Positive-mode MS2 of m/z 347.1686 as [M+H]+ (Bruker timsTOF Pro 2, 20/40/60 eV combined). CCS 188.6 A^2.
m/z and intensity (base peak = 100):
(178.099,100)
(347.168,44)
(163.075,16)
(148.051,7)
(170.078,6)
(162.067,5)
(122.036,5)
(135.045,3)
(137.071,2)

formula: C18H20F2N4O
fragments: 178.099 C9H12N3O+, 163.075 C8H9N3O+, 148.051 C7H6N3O+
rdbe: 10
smiles: c1(F)ccc(F)c2c1CCN(C(=O)Nc1cnc(C(C)(C)C)nc1)C2
